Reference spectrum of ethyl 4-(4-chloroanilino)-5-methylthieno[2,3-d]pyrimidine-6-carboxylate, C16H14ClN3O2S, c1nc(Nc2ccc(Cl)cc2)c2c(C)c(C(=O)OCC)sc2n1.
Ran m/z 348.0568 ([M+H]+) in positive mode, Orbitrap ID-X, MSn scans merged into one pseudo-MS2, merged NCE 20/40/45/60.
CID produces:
348.0565 (100%)
320.0253 (97%)
240.0590 (20%)
276.0357 (17%)
284.0489 (17%)
193.0065 (16%)
127.0182 (13%)
149.0167 (12%)
